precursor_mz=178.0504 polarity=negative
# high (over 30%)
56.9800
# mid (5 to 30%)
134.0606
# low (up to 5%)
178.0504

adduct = [M-H]-
candidate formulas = C4H10ClN5O (+1.6 ppm), C7H11F2NS (-2.0 ppm), C9H9NO3 (-3.2 ppm)
formula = C9H9NO3
np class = Amino acids and Peptides > Small peptides > Aminoacids
smiles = O=C(O)CNC(=O)c1ccccc1
name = Hippuric acid
main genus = Homo
instrument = Orbitrap ID-X
collision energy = NCE 30
